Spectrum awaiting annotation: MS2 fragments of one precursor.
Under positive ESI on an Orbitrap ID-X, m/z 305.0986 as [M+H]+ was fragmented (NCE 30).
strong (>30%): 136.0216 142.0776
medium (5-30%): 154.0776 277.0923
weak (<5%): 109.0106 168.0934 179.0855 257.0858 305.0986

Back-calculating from [M+H]+, 305.0986 - 1.0073 yields a neutral mass of 304.0913 Da.
Got 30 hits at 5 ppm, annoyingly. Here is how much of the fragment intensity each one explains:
C10H14F2N6OS -1.5 ppm, 94%
C13H13FN6S +2.2 ppm, 100%
C12H15ClF2N4O +3.5 ppm, 58%
C12H18ClFN4S -3.8 ppm, 94%
C11H15F2N4O2P +4.1 ppm, 58%
We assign C13H13FN6S, which fits the MS/MS peaks best (+2.2 ppm; RDBE = 10).
Reading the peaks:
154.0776 C7H9FN3+, loss of C6H5N3S
142.0776 C6H9FN3+, loss of C7H5N3S
Verdict: CCc1ncnc(NCc2cn(-c3cccs3)nn2)c1F (formula C13H13FN6S).
